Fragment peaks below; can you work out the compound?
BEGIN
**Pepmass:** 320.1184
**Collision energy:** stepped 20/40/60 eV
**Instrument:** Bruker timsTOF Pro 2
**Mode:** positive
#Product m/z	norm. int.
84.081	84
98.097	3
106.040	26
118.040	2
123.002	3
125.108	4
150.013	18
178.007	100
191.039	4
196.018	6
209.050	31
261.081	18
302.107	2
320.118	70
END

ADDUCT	[M+H]+
FORMULA	C14H17N5O2S
SMILES	CN(C(=O)c1csc(-c2cn[nH]c2)n1)C1CCCCNC1=O
